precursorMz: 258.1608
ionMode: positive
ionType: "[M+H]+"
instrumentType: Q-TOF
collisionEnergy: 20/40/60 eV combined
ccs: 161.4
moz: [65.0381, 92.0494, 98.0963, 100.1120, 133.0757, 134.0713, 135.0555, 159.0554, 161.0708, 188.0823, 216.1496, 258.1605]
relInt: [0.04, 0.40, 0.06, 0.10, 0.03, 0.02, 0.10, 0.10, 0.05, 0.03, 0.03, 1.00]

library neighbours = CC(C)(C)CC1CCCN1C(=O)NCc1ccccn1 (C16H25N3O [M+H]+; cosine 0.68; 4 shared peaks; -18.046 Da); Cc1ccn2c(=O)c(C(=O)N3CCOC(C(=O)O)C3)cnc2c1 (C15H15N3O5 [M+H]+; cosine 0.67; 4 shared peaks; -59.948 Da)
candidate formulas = C7H21ClFN7 (+1.6 ppm), C15H19N3O (+2.8 ppm), C13H24NO2P (-3.7 ppm); 8 CHNOPSFCl formulas within 10 ppm
formula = C15H19N3O
fragments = 159.0554 C9H7N2O+; 100.1120 C6H14N+; 98.0963 C6H12N+
groups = pyridine; piperidine; pyrimidine
smiles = Cc1ccc2nc(N3CCC(C)CC3)cc(=O)n2c1
name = 7-methyl-2-(4-methylpiperidin-1-yl)-4H-pyrido[1,2-a]pyrimidin-4-one
